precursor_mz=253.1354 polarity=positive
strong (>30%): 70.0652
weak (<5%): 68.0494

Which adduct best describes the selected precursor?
[M+H]+
Neutral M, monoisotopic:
252.1274
Which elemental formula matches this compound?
C13H17FN2O2
Exercise: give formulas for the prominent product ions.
70.0652 C4H8N+; 68.0494 C4H6N+
Can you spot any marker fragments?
70.0652 = pyrrolinium (proline/pyrrolidine immonium)
Ring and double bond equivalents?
6
Which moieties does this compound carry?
amide, secondary amine, benzene ring, pyrrolidine, aryl fluoride
Identify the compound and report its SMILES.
O=C(NCCOc1cccc(F)c1)C1CCCN1
Instrument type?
Bruker timsTOF Pro 2
CE:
60 eV
CCS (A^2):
157.8
